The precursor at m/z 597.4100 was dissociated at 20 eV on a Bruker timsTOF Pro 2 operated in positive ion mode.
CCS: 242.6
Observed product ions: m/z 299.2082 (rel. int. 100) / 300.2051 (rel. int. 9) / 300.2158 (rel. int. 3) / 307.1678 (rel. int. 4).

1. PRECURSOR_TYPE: [2M+H]+
2. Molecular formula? C14H26N4O3
3. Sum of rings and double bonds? 4
